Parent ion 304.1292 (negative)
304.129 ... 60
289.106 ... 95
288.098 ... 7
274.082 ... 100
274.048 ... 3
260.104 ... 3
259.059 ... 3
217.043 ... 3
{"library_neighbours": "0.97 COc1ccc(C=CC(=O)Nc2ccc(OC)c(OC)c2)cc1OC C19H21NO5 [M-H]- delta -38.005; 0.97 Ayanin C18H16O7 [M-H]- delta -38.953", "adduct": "[M-H]-", "formula": "C15H19N3O4", "fragments": "289.106 C14H15N3O4-; 288.098 C14H14N3O4-; 274.082 C13H12N3O4-", "neutral_losses": "CH3 (a methyl radical) to 289.106", "smiles": "COc1cc(C(=O)Nc2cc(C)nn2C)cc(OC)c1OC", "instrument": "Orbitrap ID-X", "collision_energy": "NCE 30%"}
